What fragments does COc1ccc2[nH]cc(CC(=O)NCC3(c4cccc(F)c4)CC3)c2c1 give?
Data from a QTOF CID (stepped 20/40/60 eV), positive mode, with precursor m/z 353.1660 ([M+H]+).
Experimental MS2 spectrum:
large: [160.076 [C10H10NO+]]
medium: [109.045 [C7H6F+], 117.058 [C8H7N+], 145.053 [C9H7NO+], 149.076 [C10H10F+], 166.103 [C10H13FN+], 353.166 [C21H22FN2O2+]]
small: [121.045 [C8H6F+], 134.053 [C9H7F+], 188.071 [C11H10NO2+], 205.098 [C11H13N2O2+], 308.145]
CCS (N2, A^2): 182.7
